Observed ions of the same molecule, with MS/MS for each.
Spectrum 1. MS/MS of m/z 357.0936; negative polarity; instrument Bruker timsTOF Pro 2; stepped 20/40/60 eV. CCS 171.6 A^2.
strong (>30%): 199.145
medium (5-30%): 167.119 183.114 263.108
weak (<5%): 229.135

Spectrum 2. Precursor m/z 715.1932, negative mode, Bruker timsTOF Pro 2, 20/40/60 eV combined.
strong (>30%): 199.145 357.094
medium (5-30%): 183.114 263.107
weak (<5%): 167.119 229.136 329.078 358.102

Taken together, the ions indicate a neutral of 358.1009 from 357.0936 as [M-H]-, 358.1002 from 715.1932 as [2M-H]-.
formula	C12H20F2N2O6S
fragments	from the [2M-H]- precursor, 357.094 C12H19F2N2O6S-; 263.107 C10H19N2O4S-; 199.145 C10H19N2O2-; 183.114 C9H15N2O2-
smiles	C(=O)(O)C(C)(OC)C(=O)NCC1CCN(S(=O)(=O)C(F)F)CC1
